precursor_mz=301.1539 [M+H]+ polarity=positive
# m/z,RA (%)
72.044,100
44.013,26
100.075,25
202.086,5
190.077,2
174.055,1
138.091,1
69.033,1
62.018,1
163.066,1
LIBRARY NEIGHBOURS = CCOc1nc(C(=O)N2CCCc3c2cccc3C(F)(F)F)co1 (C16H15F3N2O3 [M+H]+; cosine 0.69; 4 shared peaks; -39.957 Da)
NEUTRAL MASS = 300.1474
CANDIDATE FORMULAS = C13H24F3O2P (+0.1 ppm), C17H20N2O3 (-2.6 ppm), C10H17FN8O2 (+2.6 ppm), C10H25FN4OS2 (+4.1 ppm), C10H20N8OS (-4.8 ppm); 15 CHNOPSFCl formulas within 5 ppm
FORMULA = C17H20N2O3
FRAGMENTS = 202.086 C12H12NO2+; 100.075 C5H10NO+; 72.044 C3H6NO+
SMILES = CCN(CC)C(=O)Oc1cc(=O)n2c3c(cccc13)CCC2
INSTRUMENT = Orbitrap ID-X
COLLISION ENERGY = NCE 60%
